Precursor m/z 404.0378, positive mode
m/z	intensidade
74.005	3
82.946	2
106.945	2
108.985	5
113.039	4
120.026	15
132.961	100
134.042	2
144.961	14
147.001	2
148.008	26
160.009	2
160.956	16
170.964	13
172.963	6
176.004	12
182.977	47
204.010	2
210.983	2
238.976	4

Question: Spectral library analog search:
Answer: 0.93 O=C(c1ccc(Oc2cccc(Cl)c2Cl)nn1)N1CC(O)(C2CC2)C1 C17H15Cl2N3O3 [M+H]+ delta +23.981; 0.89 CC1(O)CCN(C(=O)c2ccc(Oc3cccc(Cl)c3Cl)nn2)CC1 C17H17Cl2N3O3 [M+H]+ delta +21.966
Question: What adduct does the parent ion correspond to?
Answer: [M+H]+
Question: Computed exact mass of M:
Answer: 403.0302
Question: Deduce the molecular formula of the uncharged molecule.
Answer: C16H13Cl2F2N3O3
Question: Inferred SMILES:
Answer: O=C(c1ccc(Oc2cccc(Cl)c2Cl)nn1)N1CCOCC(F)(F)C1
Question: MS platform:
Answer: Bruker timsTOF Pro 2
Question: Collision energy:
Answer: 60 eV
Question: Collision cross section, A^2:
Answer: 186.0
